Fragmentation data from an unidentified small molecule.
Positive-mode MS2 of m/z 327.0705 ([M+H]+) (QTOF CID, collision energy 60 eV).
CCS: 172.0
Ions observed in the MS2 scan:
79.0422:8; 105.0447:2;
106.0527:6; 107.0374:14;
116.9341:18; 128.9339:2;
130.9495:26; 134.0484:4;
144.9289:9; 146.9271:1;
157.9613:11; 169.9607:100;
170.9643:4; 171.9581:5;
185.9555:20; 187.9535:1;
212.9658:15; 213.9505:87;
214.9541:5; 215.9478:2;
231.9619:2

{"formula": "C14H19BrN2O2", "smiles": "Cn1cc(Br)c(=O)c(C(=O)NC2CCCCCC2)c1"}
